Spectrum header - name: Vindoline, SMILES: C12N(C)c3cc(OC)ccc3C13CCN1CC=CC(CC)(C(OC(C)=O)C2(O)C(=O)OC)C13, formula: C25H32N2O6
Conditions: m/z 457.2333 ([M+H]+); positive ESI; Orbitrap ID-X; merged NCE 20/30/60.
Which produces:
119.0364, 5; 157.0886, 3; 161.0836, 3; 162.0914, 2; 173.0838, 14; 174.0916, 3; 188.1072, 100; 222.1128, 3; 397.2127, 6; 457.2336, 9
